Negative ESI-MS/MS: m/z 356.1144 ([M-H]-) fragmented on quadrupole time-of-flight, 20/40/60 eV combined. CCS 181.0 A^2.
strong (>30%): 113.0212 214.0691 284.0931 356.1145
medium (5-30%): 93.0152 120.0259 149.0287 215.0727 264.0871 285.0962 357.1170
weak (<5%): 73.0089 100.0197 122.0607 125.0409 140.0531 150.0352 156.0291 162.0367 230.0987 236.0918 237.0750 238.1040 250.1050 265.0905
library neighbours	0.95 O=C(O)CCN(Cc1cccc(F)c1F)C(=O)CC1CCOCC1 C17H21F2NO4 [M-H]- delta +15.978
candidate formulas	C12H25ClN3O5P (-1.0 ppm), C17H21F2NO3S (+1.8 ppm), C13H20F4N3O2P (-3.5 ppm); 74 CHNOPSFCl formulas within 10 ppm
formula	C17H21F2NO3S
fragments	284.0931 C14H16F2NOS-, 250.1050 C14H14F2NO-, 230.0987 C14H13FNO-, 120.0259 C7H3FN-, 113.0212 C6H3F2-
smiles	O=C(O)CCN(Cc1cccc(F)c1F)C(=O)CC1CCSCC1
